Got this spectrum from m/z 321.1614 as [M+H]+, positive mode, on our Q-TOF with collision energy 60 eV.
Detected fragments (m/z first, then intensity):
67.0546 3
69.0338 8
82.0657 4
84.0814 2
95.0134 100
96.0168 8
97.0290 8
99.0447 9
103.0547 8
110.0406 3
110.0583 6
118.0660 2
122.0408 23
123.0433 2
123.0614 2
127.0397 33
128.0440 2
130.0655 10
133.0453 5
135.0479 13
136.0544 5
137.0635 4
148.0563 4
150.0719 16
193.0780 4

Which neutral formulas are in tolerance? C17H21FN2O3 (+1.6 ppm), C12H22ClFN6O (+4.2 ppm), C11H22FN6O2P (+4.8 ppm), C11H23F3N2O5 (-5.6 ppm), C10H18F2N8O2 (+6.4 ppm); 34 CHNOPSFCl formulas within 10 ppm. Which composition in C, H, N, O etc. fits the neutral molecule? C17H21FN2O3. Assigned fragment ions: 150.0719 C9H9FN+; 135.0479 C8H6FN+; 130.0655 C9H8N+; 127.0397 C6H7O3+; 122.0408 C7H5FN+; 99.0447 C5H7O2+; 97.0290 C5H5O2+; 69.0338 C4H5O+. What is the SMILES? N1(C(=O)C2(C(=O)OC)CC2)CCC(Nc2ccccc2F)CC1.
